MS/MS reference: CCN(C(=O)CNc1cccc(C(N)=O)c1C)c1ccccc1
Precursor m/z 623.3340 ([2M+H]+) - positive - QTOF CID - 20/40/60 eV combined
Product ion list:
```text
118.065 / 3 <C8H8N+>
120.081 / 4 <C8H10N+>
122.096 / 47 <C8H12N+>
146.061 / 6 <C9H8NO+>
163.087 / 85 <C9H11N2O+>
295.144 / 16 <C18H19N2O2+>
312.171 / 100 <C18H22N3O2+>
```
